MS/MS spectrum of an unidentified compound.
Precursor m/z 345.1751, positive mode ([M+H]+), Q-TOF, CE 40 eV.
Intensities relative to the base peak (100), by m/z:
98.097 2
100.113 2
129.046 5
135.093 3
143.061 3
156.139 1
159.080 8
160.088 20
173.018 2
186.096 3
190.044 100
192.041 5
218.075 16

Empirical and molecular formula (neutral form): C18H24N4OS. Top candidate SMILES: CC1CCN(C(=O)C(C)SCc2nc(N)c3ccccc3n2)CC1. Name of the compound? 2-{[(4-aminoquinazolin-2-yl)methyl]sulfanyl}-1-(4-methylpiperidin-1-yl)propan-1-one.
